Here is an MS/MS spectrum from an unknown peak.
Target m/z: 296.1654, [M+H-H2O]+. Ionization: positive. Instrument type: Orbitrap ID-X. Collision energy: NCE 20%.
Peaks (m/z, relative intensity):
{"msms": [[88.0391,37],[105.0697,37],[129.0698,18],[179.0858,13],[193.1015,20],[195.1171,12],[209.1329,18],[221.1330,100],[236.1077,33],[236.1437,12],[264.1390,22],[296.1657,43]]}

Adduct [M+H-H2O]+ -> M = 296.1654 + 17.0033 = 313.1687 Da
How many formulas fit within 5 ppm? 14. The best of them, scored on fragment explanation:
C10H25FN5O3P +2.5 ppm, 83%
C19H23NO3 +2.9 ppm, 100%
C9H21F2N7O3 +4.1 ppm, 88%
C11H27N3O5S +4.9 ppm, 83%
Best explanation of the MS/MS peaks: C19H23NO3 (+2.9 ppm, RDBE 9).
Top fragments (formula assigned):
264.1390 C18H18NO+, loss of methanol (CH4O)
236.1077 C16H14NO+, loss of C3H8O
221.1330 C17H17+, loss of C2H5NO2
209.1329 C16H17+, loss of C3H5NO2
193.1015 C15H13+, loss of C4H9NO2
105.0697 C8H9+, loss of C11H13NO2
88.0391 C3H6NO2+, loss of C16H16
Proposed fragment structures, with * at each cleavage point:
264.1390 *C(=O)N1CCC2C1CCCC2(*)C#Cc1cccc(C)c1
236.1077 *c1cccc(C#CC2(O)CCCC3C2CCN3*)c1
88.0391 *CN(*)C(=O)OC
It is Mavoglurant, C19H23NO3; SMILES string C1CC2C(CCCC2(O)C#Cc2cccc(C)c2)N1C(=O)OC.
